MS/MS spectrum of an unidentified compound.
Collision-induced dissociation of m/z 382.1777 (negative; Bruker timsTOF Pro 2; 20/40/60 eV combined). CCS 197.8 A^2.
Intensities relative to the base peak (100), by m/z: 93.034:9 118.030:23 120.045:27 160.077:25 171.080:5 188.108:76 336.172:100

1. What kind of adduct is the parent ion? [M+HCOO]-
2. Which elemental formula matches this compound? C20H23N3O2
3. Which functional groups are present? urea, benzene ring, pyridine
4. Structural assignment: n1cccc(C(C)NC(=O)NC2CC3(CCC3)Oc3ccccc32)c1
